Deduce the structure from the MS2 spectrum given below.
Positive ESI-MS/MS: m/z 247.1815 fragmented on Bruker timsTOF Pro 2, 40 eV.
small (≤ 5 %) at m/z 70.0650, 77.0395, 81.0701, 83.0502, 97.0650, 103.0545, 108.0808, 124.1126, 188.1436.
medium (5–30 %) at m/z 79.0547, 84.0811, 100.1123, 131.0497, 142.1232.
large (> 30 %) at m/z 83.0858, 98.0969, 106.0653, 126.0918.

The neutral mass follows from [M+H]+ as 247.1815 - 1.0073 = 246.1742 Da.
The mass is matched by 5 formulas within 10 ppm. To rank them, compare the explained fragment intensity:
C15H22N2O +4.1 ppm, 99%
C12H23FN2O2 -0.5 ppm, 74%
C12H26N2OS -9.6 ppm, 74%
Fragments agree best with C15H22N2O, which has 6 rings plus double bonds and a +4.1 ppm error.
Proposed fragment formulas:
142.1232 C8H16NO+, loss of C7H7N
126.0918 C7H12NO+, loss of C8H11N
106.0653 C7H8N+, loss of C8H15NO
98.0969 C6H12N+, loss of C9H11NO
84.0811 C5H10N+, loss of C10H13NO; tetrahydropyridinium (piperidine type)
83.0858 C6H11+, loss of C9H12N2O
79.0547 C6H7+, loss of C9H16N2O
Our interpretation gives 3-amino-1-(3-methylpiperidin-1-yl)-3-phenylpropan-1-one (C15H22N2O): CC1CCCN(C(=O)CC(N)c2ccccc2)C1
